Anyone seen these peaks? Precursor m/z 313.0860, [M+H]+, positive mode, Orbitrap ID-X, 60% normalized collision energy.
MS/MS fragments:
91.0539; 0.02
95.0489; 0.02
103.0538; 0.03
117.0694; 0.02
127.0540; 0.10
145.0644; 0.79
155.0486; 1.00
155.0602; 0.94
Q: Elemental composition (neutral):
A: C14H12N6OS
Q: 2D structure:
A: Cn1nnc(NC(=S)NC(=O)c2cccc3ccccc23)n1
